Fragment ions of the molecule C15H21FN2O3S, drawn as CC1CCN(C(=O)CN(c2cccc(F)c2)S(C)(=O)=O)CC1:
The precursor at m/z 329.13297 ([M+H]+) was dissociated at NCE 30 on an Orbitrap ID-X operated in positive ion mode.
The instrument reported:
strong (>30%): 124.05527 [C7H7FN+] 250.14771 [C14H19FN2O+]
medium (5-30%): 111.10383 [C7H13N+] 139.09882 [C8H13NO+]
weak (<5%): 128.10664 [C7H14NO+] 202.03313 [C8H9FNO2S+] 206.08432 329.13315 [C15H22FN2O3S+]
